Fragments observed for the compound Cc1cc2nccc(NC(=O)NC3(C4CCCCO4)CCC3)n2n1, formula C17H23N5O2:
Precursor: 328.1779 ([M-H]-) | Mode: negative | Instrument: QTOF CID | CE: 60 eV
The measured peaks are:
strong (>30%): 96.057 147.068 [C7H7N4-]
medium (5-30%): 104.038 [C6H4N2-] 106.042
weak (<5%): 92.026 120.056 [C6H6N3-]
CCS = 182.9
